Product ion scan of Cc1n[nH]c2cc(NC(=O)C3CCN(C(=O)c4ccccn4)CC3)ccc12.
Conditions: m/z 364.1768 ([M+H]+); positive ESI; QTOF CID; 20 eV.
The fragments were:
364.177	100
217.098	87
189.103	31
148.088	38
135.056	3
